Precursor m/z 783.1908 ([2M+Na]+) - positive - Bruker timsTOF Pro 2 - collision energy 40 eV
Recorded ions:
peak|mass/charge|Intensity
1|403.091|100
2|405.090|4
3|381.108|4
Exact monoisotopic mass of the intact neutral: 380.1006
Which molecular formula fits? C18H18F2N2O3S
